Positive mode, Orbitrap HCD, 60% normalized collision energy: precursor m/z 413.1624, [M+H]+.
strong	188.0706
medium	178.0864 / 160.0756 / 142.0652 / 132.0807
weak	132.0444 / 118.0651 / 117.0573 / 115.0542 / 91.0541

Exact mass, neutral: 412.1554. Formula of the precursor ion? C23H26ClN2O3+. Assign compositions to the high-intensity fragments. 188.0706 C11H10NO2+; 160.0756 C10H10NO+; 142.0652 C10H8N+; 132.0807 C9H10N+; 117.0573 C8H7N+; 115.0542 C9H7+. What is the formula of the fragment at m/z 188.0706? C11H10NO2+. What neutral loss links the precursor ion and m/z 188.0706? C12H16ClNO. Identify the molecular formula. C23H25ClN2O3. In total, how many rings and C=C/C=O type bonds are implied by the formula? 12. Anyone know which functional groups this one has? amide; lactam; benzene ring; aryl chloride. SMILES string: CN1C(=O)CCc2cc(C(=O)NCC3(c4ccc(Cl)cc4)CCOCC3)ccc21.
